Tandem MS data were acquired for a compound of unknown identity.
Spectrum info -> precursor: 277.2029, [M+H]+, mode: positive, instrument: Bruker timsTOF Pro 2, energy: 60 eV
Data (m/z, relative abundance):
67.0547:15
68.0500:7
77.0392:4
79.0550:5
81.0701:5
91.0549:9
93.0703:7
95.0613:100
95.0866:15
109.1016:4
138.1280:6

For [M+H]+ the neutral molecule weighs 277.2029 - 1.0073 = 276.1956.
Of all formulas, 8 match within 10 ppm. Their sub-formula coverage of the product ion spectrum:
C12H25FN4O2 -1.9 ppm, 96%
C15H24N4O +2.2 ppm, 100%
C8H21FN10 +7.8 ppm, 89%
Formula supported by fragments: C15H24N4O, +2.2 ppm, RDBE 6.
So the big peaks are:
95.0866 C7H11+, loss of C8H14N4O
95.0613 C5H7N2+, loss of C10H18N2O
91.0549 C7H7+, loss of C8H18N4O
68.0500 C4H6N+, loss of C11H19N3O
67.0547 C5H7+, loss of C10H18N4O
Product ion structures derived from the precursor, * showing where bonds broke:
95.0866 *CC1(*)CCCCC1
95.0613 *Cc1cn(C)cn1
67.0547 *CCCCC*
The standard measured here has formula C15H24N4O and structure Cn1cnc(CNC(=O)C2CNCC23CCCCC3)c1.
